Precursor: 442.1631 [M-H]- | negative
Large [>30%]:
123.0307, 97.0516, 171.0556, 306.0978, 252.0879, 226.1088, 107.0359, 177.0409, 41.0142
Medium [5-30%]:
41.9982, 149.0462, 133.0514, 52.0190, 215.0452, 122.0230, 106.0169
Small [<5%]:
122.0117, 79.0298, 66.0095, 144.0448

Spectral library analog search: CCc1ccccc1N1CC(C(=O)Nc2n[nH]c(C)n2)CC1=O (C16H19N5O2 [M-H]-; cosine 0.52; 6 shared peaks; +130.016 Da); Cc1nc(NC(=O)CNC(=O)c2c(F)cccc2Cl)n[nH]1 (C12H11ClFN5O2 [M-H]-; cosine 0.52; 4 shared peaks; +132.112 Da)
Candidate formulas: C23H21N7O3 (-0.5 ppm), C20H27F2N3O4S (+3.0 ppm), C24H30NO3PS (+4.5 ppm); 90 CHNOPSFCl formulas within 5 ppm
Candidate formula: C23H21N7O3
Notable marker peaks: 41.9982 = cyanate
SMILES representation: O=C(CC1NC(=O)c2ccccc2NC1=O)Nc1n[nH]c(CCc2c[nH]c3ccccc23)n1
MS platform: Orbitrap ID-X, MSn scans merged into one pseudo-MS2
CE: NCE 20/30/40/60 merged
